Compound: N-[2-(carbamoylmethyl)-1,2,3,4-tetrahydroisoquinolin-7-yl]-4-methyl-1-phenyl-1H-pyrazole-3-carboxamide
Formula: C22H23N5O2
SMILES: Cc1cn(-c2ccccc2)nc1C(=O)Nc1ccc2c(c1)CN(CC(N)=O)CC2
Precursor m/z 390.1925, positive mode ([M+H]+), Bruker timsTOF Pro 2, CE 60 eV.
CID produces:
77.039:3%[C6H5+] 103.055:2%[C8H7+] 104.050:3%[C7H6N+] 117.059:4%[C8H7N+] 128.050:6%[C9H6N+] 130.066:9%[C9H8N+] 142.054:11%[C9H6N2+] 185.072:100%[C11H9N2O+] 187.088:5%[C11H11N2O+]
